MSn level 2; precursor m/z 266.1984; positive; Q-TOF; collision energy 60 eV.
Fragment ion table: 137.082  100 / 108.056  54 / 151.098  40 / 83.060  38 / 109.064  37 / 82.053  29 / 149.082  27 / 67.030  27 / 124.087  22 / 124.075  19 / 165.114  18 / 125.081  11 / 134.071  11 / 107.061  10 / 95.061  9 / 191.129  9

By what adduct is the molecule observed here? [M+H]+. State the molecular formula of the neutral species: C13H23N5O. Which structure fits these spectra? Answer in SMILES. Cc1cc(N2CCN(CC(C)O)C(C)C2)nc(N)n1. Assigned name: 1-[4-(2-amino-6-methylpyrimidin-4-yl)-2-methylpiperazin-1-yl]propan-2-ol.
